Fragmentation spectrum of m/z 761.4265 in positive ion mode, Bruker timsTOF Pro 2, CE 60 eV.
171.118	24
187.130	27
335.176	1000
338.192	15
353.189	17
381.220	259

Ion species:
[2M+H]+
Mass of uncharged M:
380.2100
What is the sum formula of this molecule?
C23H28N2O3
Composition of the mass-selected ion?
C46H57N4O6+
Fragment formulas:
335.176 C21H23N2O2+
Proposed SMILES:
CCOC(=O)c1[nH]c(C)c(C(=O)N2C3CCC2CC(c2ccccc2)C3)c1C
